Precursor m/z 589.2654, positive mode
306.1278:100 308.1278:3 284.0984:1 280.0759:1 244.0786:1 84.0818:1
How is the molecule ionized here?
[2M+Na]+
Neutral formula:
C15H19F2NO2
Structure, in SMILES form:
Cc1cc(C(=O)NC2CCCC2(C)CO)c(F)cc1F
Identity:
2,4-difluoro-N-[2-(hydroxymethyl)-2-methylcyclopentyl]-5-methylbenzamide
MS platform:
Bruker timsTOF Pro 2
CE:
60 eV
CCS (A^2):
239.0
